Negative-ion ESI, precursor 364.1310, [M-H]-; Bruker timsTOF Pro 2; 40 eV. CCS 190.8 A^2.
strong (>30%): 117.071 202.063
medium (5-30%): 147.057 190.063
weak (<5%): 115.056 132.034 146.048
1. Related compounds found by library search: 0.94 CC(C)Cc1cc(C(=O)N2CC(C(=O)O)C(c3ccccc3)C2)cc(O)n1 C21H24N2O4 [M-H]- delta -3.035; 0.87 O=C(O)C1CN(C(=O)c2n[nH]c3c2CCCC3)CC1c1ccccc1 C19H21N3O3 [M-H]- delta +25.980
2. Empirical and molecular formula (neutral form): C20H19N3O4
3. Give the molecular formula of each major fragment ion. 202.063 C10H8N3O2-, 190.063 C9H8N3O2-, 147.057 C8H7N2O-, 117.071 C9H9-, 115.056 C9H7-
4. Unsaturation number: 13
5. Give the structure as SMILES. Cn1c(=O)[nH]c2ccc(C(=O)N3CC(C(=O)O)C(c4ccccc4)C3)cc21
